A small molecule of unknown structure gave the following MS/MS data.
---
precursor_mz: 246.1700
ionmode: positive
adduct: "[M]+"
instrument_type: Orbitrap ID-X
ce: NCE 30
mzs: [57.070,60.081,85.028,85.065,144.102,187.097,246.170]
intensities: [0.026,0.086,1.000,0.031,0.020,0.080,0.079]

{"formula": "C12H24NO4+", "name": "isovaleryl-l-carnitine", "smiles": "CC(C)CC(=O)OC(CC(=O)O)C[N+](C)(C)C", "reported_from": "Panax ginseng"}
